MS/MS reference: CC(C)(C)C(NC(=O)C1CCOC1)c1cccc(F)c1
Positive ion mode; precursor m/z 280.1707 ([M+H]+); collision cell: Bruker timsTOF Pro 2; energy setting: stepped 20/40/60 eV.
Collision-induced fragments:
Major, over 30%: [123.061, 109.045 [C7H6F+], 103.055, 116.071 [C5H10NO2+], 165.108 [C11H14F+]]
Moderate, 5 to 30%: [99.045 [C5H7O2+], 280.171 [C16H23FNO2+], 77.039]
